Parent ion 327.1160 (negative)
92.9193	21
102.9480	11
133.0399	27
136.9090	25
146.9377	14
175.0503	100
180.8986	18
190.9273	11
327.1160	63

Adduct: [M-H]-
Neutral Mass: 328.1245
Formula: C18H20N2O2S
Fragments: 175.0503 C9H7N2O2-; 133.0399 C7H5N2O-
Smiles: CC(=O)Nc1cccc(NC(=O)C2(c3cccs3)CCCC2)c1
Instrument: Orbitrap ID-X
Collision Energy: stepped or merged NCE 20/30/60
